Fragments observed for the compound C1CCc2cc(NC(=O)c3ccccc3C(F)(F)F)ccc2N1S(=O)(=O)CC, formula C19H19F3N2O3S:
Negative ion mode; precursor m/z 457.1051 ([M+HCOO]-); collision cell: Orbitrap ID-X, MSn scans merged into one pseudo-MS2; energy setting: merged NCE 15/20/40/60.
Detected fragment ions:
63.962:1.000 [O2S-] 64.970:0.036 [HO2S-] 93.001:0.912 [C2H5O2S-] 145.027:0.292 [C7H4F3-] 171.056:0.054 [C10H7N2O-]
317.090:0.193 [C17H12F3N2O-] 411.099:0.465 [C19H18F3N2O3S-]
